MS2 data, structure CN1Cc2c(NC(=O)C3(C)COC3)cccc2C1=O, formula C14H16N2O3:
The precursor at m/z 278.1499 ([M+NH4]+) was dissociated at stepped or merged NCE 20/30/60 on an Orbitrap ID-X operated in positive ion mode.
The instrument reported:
m/z          相対強度
65.0383      11
81.0698      3
92.0492      27
110.0598     43
120.0444     100
278.1503     4
